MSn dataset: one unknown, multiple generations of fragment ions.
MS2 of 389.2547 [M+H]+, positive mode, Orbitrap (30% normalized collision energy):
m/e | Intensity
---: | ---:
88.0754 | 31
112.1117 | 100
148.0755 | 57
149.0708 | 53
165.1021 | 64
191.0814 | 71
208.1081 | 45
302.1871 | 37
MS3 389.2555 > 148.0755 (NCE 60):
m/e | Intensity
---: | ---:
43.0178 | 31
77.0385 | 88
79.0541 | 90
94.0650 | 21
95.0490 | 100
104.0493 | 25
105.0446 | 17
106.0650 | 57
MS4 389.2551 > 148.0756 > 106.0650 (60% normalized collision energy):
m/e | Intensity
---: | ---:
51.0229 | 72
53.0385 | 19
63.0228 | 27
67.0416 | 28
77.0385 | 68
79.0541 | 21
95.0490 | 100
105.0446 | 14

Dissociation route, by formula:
C21H33N4O3+ -(C12H23N3O2)-> C9H10NO+ -(C2H2O)-> C7H8N+
1. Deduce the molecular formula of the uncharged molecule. C21H32N4O3
2. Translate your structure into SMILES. CC(=O)Nc1cccc(CNC(=O)NCC2(N3CCOCC3)CCCCC2)c1
